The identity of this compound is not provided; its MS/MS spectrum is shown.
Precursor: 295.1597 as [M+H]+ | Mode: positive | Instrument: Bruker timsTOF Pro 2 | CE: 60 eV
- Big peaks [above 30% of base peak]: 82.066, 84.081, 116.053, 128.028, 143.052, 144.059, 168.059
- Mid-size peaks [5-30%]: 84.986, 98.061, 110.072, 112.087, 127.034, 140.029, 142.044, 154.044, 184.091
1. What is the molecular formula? C14H22N4OS
2. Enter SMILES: CC(C)c1nnc(SC2CCCCNC2=O)n1C1CC1
3. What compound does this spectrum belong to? 3-{[4-cyclopropyl-5-(propan-2-yl)-4H-1,2,4-triazol-3-yl]sulfanyl}azepan-2-one
